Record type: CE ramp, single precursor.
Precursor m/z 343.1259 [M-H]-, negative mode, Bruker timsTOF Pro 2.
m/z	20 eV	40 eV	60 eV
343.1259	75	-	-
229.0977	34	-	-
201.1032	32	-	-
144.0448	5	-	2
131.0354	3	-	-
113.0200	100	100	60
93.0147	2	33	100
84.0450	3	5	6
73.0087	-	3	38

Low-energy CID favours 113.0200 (C6H3F2-), whereas high-energy CID favours 93.0147 (C6H2F-).
What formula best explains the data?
C19H18F2N2O2
Compound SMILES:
O=C(NCc1ccccc1CN1CCCC1=O)c1cccc(F)c1F
